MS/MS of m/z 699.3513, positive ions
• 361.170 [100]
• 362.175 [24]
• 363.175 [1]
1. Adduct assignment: [2M+Na]+
2. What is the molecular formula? C15H25F3N2O3
3. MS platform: Bruker timsTOF Pro 2
4. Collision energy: 40 eV
5. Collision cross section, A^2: 247.1
